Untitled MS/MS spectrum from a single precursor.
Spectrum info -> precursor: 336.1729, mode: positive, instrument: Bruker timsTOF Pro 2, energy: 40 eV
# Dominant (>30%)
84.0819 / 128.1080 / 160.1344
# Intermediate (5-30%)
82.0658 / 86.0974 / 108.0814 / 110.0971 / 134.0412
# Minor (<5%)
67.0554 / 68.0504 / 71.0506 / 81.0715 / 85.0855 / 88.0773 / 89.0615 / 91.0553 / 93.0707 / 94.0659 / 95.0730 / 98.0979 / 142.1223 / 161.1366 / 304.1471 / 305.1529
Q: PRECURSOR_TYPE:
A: [M+H]+
Q: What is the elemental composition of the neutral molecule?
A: C17H22FN3O3
Q: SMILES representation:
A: COCC1CN(C(=O)NCc2ccc(C#N)c(F)c2)CC(C)(C)O1
